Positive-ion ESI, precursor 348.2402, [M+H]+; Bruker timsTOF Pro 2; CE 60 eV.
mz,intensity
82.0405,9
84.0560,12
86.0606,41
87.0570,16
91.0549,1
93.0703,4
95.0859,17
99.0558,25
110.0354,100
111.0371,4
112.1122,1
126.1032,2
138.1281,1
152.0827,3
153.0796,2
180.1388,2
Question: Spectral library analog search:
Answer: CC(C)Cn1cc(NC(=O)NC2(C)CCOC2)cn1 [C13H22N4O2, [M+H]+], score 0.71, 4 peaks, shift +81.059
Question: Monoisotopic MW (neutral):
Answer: 347.2321
Question: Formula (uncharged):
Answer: C18H29N5O2
Question: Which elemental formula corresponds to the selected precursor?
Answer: C18H30N5O2+
Question: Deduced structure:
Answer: CC(=O)N1CCN(C(=O)Nc2ccn(C(C)C)n2)CC12CCCCC2
